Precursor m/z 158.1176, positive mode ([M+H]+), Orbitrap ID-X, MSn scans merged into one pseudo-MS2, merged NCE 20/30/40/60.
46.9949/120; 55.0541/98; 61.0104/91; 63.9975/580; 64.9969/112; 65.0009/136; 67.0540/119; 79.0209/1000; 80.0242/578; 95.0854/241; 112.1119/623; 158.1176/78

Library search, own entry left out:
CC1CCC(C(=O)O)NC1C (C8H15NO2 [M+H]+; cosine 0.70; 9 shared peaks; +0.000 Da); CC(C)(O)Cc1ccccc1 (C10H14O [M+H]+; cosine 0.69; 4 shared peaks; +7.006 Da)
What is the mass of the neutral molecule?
157.1103
Molecular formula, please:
C8H15NO2
Title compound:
1-AMINOCYCLOHEPTANECARBOXYLIC ACID
Enter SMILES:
NC1(C(=O)O)CCCCCC1
